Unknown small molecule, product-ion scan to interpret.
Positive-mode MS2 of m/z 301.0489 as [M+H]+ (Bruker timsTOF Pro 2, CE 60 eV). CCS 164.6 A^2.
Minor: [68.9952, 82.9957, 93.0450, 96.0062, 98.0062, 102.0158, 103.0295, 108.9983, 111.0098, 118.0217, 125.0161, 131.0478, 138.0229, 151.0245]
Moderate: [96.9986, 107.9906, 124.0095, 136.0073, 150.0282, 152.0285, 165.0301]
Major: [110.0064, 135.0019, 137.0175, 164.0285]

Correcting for [M+H]+, the parent compound comes out at 301.0489 - 1.0073 = 300.0416 Da.
Tolerance 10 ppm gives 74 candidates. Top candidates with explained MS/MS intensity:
C9H6F2N6O4 -0.8 ppm, 100%
C10H7F3N6S +3.7 ppm, 100%
C12H8N6O2S -4.4 ppm, 100%
Product-ion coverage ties C10H7F3N6S with C9H6F2N6O4; formula assigned as C10H7F3N6S (+3.7 ppm, RDBE 9).
Breaking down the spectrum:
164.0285 C7H6N3S+, loss of C3H2F3N3
152.0285 C6H6N3S+, loss of C4H2F3N3
150.0282 C4H3F3N3+, loss of C6H5N3S
137.0175 C6H5N2S+, loss of C4H3F3N4
135.0019 C6H3N2S+, loss of C4H5F3N4
118.0217 C3H2F2N3+, loss of C7H6FN3S
Rough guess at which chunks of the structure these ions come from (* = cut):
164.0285 *CNc1ncnc2sccc12
152.0285 *Nc1ncnc2sccc12
150.0282 *Cc1nc(C(F)(F)F)n[nH]1
137.0175 *c1ncnc2sccc12
Assigned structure FC(F)(F)c1n[nH]c(CNc2ncnc3sccc23)n1; molecular formula C10H7F3N6S.
